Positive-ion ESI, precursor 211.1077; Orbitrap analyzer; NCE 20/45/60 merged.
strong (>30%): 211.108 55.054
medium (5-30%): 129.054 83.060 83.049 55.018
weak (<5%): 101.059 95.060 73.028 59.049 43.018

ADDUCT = [M+H]+
FRAGMENTS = 83.060 C4H7N2+, 83.049 C5H7O+, 55.054 C4H7+
FORMULA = C10H14N2O3
RDBE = 5
SMILES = Cn1cc(C2OCCCC2C(=O)O)cn1
